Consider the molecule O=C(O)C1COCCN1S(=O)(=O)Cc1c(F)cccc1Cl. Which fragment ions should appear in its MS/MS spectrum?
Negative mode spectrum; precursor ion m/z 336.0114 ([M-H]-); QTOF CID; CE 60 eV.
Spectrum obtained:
| m/z | rel. int. | ion |
|---|---|---|
| 63.9630 | 10 | O2S- |
| 79.9577 | 9 | O3S- |
| 93.9888 | 15 |  |
| 104.9802 | 16 |  |
| 116.0495 | 6 |  |
| 116.0537 | 6 |  |
| 121.9824 | 10 |  |
| 130.0513 | 100 | C5H8NO3- |
| 131.0504 | 12 |  |
| 142.0017 | 3 |  |
| 143.0064 | 64 | C7H5ClF- |
| 149.9759 | 9 |  |
| 149.9807 | 6 |  |
| 162.0114 | 7 |  |
| 188.9573 | 6 |  |
